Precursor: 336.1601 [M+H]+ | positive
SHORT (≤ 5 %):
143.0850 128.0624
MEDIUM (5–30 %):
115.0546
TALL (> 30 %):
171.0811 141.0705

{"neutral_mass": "335.1521", "formula": "C21H21NO3", "fragments": "171.0811 C12H11O+; 141.0705 C11H9+; 115.0546 C9H7+", "groups": "methoxy, secondary amine, benzene ring", "smiles": "COc1ccc2ccccc2c1CNCc1cccc2c1OCCO2", "instrument": "Bruker timsTOF Pro 2", "collision_energy": "20/40/60 eV combined", "ccs": "177.9"}
